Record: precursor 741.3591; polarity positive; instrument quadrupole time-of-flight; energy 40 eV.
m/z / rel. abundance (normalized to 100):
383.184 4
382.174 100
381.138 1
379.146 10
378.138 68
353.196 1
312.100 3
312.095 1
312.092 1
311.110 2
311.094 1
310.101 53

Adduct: [2M+Na]+
Formula: C19H25N3O4
Precursor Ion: C38H50N6NaO8+
Fragments: 382.174 C19H25N3NaO4+
Smiles: c1(C(=O)N2CCC3(C2)CN(C(=O)C2C4CCCC42)CCO3)ncoc1C
